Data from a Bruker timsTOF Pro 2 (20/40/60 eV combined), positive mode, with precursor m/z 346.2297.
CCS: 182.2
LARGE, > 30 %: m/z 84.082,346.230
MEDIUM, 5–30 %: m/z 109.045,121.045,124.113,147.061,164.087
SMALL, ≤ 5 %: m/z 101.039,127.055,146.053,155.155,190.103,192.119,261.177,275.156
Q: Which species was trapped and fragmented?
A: [M+H]+
Q: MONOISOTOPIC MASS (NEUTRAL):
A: 345.2216
Q: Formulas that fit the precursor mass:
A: C20H28FN3O (+2.3 ppm), C10H26F3N9O (+3.4 ppm), C12H27N9O3 (-3.7 ppm), C19H36ClNS (-9.5 ppm); 17 CHNOPSFCl formulas within 10 ppm
Q: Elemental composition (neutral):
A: C20H28FN3O
Q: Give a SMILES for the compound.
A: O=C(NC1CC1)C(c1ccc(F)cc1)N1CCC(CN2CCCC2)C1
